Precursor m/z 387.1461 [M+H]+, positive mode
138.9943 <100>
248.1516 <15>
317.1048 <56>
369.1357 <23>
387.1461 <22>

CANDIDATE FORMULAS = C15H24F2O9 (0.0 ppm), C21H23ClN2O3 (-2.3 ppm), C20H15FN8 (-4.0 ppm), C15H26F3N2O2PS (-4.3 ppm), C16H26ClF3N2OS (-4.7 ppm); 62 CHNOPSFCl formulas within 5 ppm
FORMULA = C21H23ClN2O3
GROUPS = amide, lactam, benzene ring, aryl chloride
SMILES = CCCN1C(=O)C(C)(C)COc2ccc(NC(=O)c3ccc(Cl)cc3)cc21
INSTRUMENT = Orbitrap ID-X
COLLISION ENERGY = NCE 20
